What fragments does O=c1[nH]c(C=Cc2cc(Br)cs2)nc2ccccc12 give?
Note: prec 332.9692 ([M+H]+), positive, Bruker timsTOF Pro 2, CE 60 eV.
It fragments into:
   Product m/z         height
-----------------------------
        65.039            8.1
        77.038           13.6
        90.035           15.9
        92.050           29.1
       108.003           19.1
       116.050            8.2
       117.045            8.8
       120.044            9.5
       134.006           10.9
       135.015          100.0
       166.065            8.4
       192.069           20.1
       193.075           10.8
       197.071            7.9
       209.030           22.5
       210.037            9.6
       221.071           49.8
       224.042           10.5
       225.048           13.0
       253.043           81.5
